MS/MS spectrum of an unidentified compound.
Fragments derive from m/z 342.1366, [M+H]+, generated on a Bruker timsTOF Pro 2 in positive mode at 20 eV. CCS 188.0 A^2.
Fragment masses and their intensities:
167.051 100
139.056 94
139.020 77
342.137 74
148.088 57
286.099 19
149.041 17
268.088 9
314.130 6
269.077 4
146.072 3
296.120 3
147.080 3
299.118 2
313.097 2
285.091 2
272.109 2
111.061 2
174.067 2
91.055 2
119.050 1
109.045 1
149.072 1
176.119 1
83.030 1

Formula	C17H16FN5O2
Groups	amide; benzene ring; aryl fluoride
Smiles	c1(NC(=O)c2cccc(F)c2OCC)ccc(C)c(-n2cnnn2)c1
